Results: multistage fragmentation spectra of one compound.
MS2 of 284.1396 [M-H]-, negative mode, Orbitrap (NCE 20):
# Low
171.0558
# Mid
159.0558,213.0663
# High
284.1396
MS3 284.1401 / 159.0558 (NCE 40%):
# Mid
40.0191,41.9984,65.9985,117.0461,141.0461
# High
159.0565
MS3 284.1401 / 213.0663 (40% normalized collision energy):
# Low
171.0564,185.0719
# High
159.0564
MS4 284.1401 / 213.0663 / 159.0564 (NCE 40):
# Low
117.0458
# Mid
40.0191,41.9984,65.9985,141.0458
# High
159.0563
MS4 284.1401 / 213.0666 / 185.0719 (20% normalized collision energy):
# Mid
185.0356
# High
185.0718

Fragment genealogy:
C16H18N3O2-, minus C7H11NO gives C9H7N2O-
C16H18N3O2-, minus C4H9N gives C12H9N2O2-, minus C3H2O gives C9H7N2O-
C16H18N3O2-, minus C4H9N gives C12H9N2O2-, minus CO gives C11H9N2O-
Determine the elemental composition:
C16H19N3O2
What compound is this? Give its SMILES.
CC1CC1NC(=O)CCCc1nc2ccccc2c(=O)[nH]1
